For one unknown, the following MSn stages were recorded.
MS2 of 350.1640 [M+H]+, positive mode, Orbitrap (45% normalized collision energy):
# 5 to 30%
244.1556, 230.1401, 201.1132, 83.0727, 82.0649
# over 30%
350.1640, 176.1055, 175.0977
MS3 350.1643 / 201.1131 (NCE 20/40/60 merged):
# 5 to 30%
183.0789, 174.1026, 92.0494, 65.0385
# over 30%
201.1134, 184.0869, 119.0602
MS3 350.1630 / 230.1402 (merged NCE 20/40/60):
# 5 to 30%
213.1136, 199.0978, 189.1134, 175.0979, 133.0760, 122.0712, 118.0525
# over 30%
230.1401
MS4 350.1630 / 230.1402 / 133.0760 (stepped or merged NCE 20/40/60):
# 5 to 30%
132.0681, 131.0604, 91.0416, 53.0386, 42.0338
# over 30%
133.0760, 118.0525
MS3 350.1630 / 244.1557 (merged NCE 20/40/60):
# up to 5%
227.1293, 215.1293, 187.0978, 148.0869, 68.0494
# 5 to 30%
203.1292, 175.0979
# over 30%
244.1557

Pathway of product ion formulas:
C16H24N5O2S+, minus C5H11NO2S gives C11H13N4+
C16H24N5O2S+, minus C4H8O2S gives C12H16N5+
C16H24N5O2S+, minus C3H6O2S gives C13H18N5+
1. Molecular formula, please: C16H23N5O2S
2. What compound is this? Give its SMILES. Cc1cc(N2CCC(N(C)S(=O)(=O)C3CC3)C2)n2nc(C)cc2n1
3. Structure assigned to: N-(1-{2,5-dimethylpyrazolo[1,5-a]pyrimidin-7-yl}pyrrolidin-3-yl)-N-methylcyclopropanesulfonamide
